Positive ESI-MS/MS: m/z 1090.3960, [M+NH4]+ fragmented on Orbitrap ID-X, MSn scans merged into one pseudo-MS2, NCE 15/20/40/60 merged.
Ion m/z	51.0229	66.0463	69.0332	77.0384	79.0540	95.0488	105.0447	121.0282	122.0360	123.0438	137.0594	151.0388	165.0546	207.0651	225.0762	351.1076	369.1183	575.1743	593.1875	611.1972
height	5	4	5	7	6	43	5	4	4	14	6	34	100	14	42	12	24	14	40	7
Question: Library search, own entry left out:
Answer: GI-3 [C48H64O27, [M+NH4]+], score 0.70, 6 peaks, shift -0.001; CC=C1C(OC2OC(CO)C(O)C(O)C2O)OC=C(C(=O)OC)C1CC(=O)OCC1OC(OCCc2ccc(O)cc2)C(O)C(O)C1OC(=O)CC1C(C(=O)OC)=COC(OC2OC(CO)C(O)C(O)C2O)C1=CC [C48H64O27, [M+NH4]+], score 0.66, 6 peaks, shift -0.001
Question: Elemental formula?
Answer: C48H64O27
Question: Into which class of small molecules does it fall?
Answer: Lipids and lipid-like molecules > Saccharolipids
Question: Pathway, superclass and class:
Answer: Terpenoids / Monoterpenoids / Secoiridoid monoterpenoids
Question: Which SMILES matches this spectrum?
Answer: O1C=C(C(=O)OC)C(CC(=O)OCC2OC(OCCc3ccc(O)cc3)C(OC(=O)CC3C(C(=O)OC)=COC(OC4OC(CO)C(O)C(O)C4O)C3=CC)C(O)C2O)C(=CC)C1OC1OC(CO)C(O)C(O)C1O
Question: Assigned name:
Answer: Oleonuezhenide
